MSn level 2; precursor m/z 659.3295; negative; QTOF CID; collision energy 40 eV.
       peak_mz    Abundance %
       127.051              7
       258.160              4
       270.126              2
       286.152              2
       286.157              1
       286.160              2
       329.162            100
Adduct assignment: [2M-H]-
exact_mass_neutral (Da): 330.1692
Give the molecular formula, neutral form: C17H22N4O3
Which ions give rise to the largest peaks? 329.162 C17H21N4O3-; 258.160 C15H20N3O-; 127.051 C5H7N2O2-
Unsaturation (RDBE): 9
SMILES: O=C(CCC1NC(=O)NC1=O)NCCN1CCc2ccccc2C1
